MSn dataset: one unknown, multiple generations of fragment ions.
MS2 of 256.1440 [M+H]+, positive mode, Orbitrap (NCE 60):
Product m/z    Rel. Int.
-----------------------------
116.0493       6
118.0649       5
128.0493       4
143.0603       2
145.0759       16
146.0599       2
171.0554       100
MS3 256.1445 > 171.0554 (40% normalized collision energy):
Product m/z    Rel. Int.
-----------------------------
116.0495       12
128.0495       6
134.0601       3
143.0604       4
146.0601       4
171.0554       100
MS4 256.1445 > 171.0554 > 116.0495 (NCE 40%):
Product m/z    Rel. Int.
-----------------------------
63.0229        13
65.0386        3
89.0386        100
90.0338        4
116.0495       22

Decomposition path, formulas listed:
C15H18N3O+ -(C5H11N)-> C10H7N2O+ -(C2HNO)-> C8H6N+
FORMULA	C15H17N3O
SMILES	O=C(Nc1cnc2ccccc2c1)NC1CCCC1
